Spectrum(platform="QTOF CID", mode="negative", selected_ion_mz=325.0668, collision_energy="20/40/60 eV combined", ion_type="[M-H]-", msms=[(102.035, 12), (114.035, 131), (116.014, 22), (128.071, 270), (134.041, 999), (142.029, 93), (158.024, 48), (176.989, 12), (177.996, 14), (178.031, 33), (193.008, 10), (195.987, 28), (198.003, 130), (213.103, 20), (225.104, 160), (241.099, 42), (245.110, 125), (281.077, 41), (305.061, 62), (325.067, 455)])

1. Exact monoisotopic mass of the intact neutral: 326.0737
2. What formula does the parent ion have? C14H14FN2O4S-
3. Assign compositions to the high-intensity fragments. 305.061 C14H13N2O4S-; 198.003 C8H5FNO2S-; 134.041 C8H5FN-; 128.071 C6H10NO2-; 114.035 C8H4N-
4. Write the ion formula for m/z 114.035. C8H4N-
5. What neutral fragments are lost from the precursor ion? FH (hydrogen fluoride) to 305.061
6. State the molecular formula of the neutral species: C14H15FN2O4S
7. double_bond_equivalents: 8
8. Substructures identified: carboxylic acid; nitrile; sulfonamide; benzene ring; pyrrolidine; aryl fluoride
9. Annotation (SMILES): N1(S(=O)(=O)Cc2cc(C#N)ccc2F)CCCC1(C)C(=O)O
